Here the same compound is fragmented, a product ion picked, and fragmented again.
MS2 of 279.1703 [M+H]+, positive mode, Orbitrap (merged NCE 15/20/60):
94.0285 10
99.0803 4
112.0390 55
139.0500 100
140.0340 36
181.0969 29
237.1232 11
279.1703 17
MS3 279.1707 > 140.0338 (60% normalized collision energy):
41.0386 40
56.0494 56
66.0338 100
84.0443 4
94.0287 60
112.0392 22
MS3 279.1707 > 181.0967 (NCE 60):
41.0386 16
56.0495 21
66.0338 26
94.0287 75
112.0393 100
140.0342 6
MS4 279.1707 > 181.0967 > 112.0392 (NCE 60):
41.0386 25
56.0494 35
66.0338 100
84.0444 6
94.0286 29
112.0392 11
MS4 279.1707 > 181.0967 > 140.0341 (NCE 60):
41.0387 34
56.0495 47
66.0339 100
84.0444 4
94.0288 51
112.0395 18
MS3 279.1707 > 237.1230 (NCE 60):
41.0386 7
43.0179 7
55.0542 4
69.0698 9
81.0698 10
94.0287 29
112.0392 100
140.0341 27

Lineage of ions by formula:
C15H23N2O3+ -(C6H10O)-> C9H13N2O2+ -(C4H7N)-> C5H6NO2+
C15H23N2O3+ -(C3H6)-> C12H17N2O3+
Which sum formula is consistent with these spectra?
C15H22N2O3
SMILES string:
C1CC(C)(NC(=O)c2cccc(OC(C)C)n2)CCO1
